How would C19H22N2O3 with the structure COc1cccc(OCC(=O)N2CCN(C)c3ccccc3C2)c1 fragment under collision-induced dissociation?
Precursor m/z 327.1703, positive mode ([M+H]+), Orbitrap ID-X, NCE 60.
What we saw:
mass/charge | rel. int.
174.0913 | 13
146.0963 | 50
146.0837 | 17
144.0806 | 17
137.0595 | 50
134.0962 | 9
132.0805 | 58
131.0727 | 93
130.0650 | 12
125.0594 | 13
120.0805 | 10
118.0649 | 12
109.0646 | 13
105.0696 | 20
91.0540 | 9
85.0519 | 100
